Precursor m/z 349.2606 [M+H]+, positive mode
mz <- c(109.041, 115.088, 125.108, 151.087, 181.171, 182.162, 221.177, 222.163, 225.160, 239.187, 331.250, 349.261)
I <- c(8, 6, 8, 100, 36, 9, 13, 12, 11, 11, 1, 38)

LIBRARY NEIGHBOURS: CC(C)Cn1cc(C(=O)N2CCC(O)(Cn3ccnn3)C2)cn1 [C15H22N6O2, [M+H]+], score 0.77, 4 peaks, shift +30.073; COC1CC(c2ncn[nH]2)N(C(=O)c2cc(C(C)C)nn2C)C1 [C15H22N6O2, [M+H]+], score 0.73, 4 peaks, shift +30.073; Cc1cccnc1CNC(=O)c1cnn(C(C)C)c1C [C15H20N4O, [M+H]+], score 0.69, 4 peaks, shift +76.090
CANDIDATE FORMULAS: C19H32N4O2 (+2.3 ppm), C19H40OS2 (+3.6 ppm), C16H36N4O2S (-7.4 ppm); 13 CHNOPSFCl formulas within 10 ppm
FORMULA: C19H32N4O2
FRAGMENTS: 239.187 C12H23N4O+, 225.160 C12H21N2O2+, 222.163 C12H20N3O+, 221.177 C12H21N4+, 181.171 C11H21N2+, 151.087 C8H11N2O+, 125.108 C7H13N2+, 109.041 C5H5N2O+
SMILES: Cc1nn(C(C)C)cc1C(=O)NC(C)C(C)NC(=O)C1CCCCC1
NAME: N-(3-{[3-methyl-1-(propan-2-yl)-1H-pyrazol-4-yl]formamido}butan-2-yl)cyclohexanecarboxamide
INSTRUMENT: Bruker timsTOF Pro 2
COLLISION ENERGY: 20 eV
CCS: 195.8
